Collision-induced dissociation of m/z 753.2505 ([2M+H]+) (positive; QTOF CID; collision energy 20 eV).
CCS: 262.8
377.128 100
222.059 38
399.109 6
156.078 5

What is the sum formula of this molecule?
C17H20N4O4S
Major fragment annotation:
377.128 C17H21N4O4S+; 156.078 C6H10N3O2+
Best-matching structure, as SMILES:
N(CC(=O)N1CCOCC1c1ncon1)C(=O)c1cc2c(s1)CCCC2
